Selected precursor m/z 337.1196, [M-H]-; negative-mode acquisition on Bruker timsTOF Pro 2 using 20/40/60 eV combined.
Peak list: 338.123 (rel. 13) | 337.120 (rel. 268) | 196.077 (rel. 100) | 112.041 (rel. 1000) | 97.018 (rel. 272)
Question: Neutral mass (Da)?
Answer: 338.1267
Question: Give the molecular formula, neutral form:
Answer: C19H18N2O4
Question: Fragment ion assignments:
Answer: 196.077 C13H10NO-, 112.041 C5H6NO2-, 97.018 C4H3NO2-
Question: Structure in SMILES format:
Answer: COCc1cc(C(=O)NCc2ccc(-c3ccc(O)cc3)cc2)no1
